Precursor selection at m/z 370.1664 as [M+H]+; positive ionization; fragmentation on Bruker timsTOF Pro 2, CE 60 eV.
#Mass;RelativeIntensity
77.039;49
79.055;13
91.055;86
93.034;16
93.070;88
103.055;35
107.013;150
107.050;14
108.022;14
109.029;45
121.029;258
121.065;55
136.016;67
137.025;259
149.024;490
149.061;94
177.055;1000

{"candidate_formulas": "C21H23NO5 (+4.1 ppm), C13H24F5NO5 (+4.5 ppm), C14H25F6NOS (+8.2 ppm), C19H29ClNO2P (-9.0 ppm); 63 CHNOPSFCl formulas within 10 ppm", "formula": "C21H23NO5", "precursor_ion": "C21H24NO5+", "fragments": "177.055 C10H9O3+, 149.061 C9H9O2+, 149.024 C8H5O3+, 137.025 C7H5O3+, 121.029 C7H5O2+, 107.013 C6H3O2+, 93.070 C7H9+, 91.055 C7H7+", "name": "2-{[(3,4-dihydro-2H-1,5-benzodioxepin-7-yl)formamido]methyl}-2-phenylbutanoic acid", "smiles": "CCC(CNC(=O)c1ccc2c(c1)OCCCO2)(C(=O)O)c1ccccc1"}
